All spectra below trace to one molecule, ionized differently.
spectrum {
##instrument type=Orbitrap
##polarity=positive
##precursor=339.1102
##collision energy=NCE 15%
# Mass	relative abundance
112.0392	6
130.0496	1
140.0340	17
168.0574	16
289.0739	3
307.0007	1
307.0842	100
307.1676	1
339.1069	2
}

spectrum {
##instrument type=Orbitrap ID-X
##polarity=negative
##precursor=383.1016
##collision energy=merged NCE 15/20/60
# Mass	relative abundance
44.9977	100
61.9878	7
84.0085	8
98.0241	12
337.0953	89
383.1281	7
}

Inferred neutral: 338.1029 from 339.1102 as [M+H]+, 338.1034 from 383.1016 as [M+HCOO]-
1. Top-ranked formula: C16H19ClN2O4
2. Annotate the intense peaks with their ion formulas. from the [M+HCOO]- precursor, 337.0953 C16H18ClN2O4-, 98.0241 C4H4NO2-, 84.0085 C3H2NO2-
3. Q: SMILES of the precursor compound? COC(C)(CNC(=O)CN1C(=O)CCC1=O)c1cccc(Cl)c1
